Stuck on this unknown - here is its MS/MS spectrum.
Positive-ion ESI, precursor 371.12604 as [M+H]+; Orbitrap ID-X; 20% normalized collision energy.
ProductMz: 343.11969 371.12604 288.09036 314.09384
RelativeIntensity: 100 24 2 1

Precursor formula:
C17H16FN6O3+
Write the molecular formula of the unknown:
C17H15FN6O3
Sum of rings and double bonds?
13
Which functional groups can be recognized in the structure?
alcohol; carbamate; benzene ring; pyridine; aryl fluoride
Propose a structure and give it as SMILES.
Cn1nnc(-c2ccc(-c3ccc(N4CC(CO)OC4=O)cc3F)cn2)n1
Which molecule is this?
Tedizolid
